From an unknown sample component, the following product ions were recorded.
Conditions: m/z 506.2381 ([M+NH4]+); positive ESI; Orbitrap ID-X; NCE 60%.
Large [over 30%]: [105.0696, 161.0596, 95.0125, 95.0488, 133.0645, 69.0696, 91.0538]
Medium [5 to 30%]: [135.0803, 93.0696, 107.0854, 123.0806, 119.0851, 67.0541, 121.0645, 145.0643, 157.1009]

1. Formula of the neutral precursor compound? C26H32O9
2. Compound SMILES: CC1(C)OC(=O)CC(O)C2(C)C1CC(=O)C1(C)C2C(O)CC2(C)C(c3ccoc3)OC(=O)C3OC321
3. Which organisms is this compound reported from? Clausena excavata
